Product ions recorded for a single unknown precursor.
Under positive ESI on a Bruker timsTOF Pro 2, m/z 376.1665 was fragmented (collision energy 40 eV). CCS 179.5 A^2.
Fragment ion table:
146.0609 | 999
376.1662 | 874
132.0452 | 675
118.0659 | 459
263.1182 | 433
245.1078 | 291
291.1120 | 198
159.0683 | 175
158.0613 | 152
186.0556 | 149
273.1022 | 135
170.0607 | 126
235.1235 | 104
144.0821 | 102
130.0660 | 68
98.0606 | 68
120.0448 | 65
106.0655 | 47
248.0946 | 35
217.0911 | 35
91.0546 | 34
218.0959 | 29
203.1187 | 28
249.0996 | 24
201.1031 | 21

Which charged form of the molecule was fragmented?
[M+H]+
State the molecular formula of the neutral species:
C22H21N3O3
Which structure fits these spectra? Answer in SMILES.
c1c(CN2CCCC2=O)cccc1NC(=O)Cn1ccc(=O)c2ccccc21
